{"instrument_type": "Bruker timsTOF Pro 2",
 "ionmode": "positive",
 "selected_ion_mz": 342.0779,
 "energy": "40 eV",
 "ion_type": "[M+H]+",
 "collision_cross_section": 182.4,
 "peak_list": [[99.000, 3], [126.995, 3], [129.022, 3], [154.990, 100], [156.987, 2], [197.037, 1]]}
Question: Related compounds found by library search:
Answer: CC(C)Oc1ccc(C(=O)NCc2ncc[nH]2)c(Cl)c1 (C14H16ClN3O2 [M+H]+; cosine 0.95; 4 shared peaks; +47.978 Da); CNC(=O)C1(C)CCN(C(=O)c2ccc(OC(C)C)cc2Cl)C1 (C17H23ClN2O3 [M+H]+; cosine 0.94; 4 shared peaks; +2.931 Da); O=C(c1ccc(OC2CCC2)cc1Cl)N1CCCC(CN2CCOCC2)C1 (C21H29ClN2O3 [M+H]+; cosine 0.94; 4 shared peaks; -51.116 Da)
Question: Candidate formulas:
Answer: C15H17Cl2N3O2 (+2.5 ppm), C10H19N3O6S2 (-2.6 ppm), C8H19ClF3N5S2 (-4.8 ppm), C11H9F2N7O4 (+6.5 ppm), C9H16ClN5O7 (-9.4 ppm); 97 CHNOPSFCl formulas within 10 ppm
Question: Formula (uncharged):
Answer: C15H17Cl2N3O2
Question: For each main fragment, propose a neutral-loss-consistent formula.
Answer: 154.990 C7H4ClO2+, 126.995 C6H4ClO+
Question: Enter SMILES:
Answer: CC(C)Oc1ccc(C(=O)NCc2nn(C)cc2Cl)c(Cl)c1
Question: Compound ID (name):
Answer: 2-chloro-N-[(4-chloro-1-methyl-1H-pyrazol-3-yl)methyl]-4-(propan-2-yloxy)benzamide
